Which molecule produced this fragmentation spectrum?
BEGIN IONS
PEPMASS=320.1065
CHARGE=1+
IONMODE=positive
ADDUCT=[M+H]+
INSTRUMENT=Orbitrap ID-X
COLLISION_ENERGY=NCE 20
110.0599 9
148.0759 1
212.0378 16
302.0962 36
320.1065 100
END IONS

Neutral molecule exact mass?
319.0991
Formula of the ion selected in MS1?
C15H18N3O3S+
Annotate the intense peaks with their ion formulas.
302.0962 C15H16N3O2S+; 212.0378 C9H10NO3S+
Which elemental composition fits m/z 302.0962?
C15H16N3O2S+
Which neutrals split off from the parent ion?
H2O (water) to 302.0962
Composition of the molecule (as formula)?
C15H17N3O3S
rdbe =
9
Can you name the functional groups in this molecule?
amide; sulfonamide; benzene ring; pyridine
Report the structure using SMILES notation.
CN(C)S(=O)(=O)c1ccc(C(=O)NCc2ccccn2)cc1
